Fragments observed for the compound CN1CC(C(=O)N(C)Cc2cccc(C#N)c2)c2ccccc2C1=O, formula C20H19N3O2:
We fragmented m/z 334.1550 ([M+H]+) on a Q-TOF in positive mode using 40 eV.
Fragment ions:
116.0498 : 100% "C8H6N+";
175.0635 : 39% "C10H9NO2+";
160.0769 : 15% "C10H10NO+";
147.0683 : 11% "C9H9NO+";
89.0384 : 5% "C7H5+";
134.0360 : 3%
Collision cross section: 166.5
